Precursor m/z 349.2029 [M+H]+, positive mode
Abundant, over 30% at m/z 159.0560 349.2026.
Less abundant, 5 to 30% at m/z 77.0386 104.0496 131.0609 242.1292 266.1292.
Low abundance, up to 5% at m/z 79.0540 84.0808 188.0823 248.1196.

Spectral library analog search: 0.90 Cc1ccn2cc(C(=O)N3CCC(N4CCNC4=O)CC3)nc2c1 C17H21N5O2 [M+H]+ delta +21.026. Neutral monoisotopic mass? 348.1950. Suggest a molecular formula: C21H24N4O. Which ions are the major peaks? 242.1292 C14H16N3O+, 159.0560 C9H7N2O+, 131.0609 C8H7N2+. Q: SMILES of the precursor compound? Cc1ccc(NC2CCN(C(=O)c3cn4ccc(C)cc4n3)CC2)cc1. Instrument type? Bruker timsTOF Pro 2. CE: 20/40/60 eV combined. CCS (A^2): 191.1.
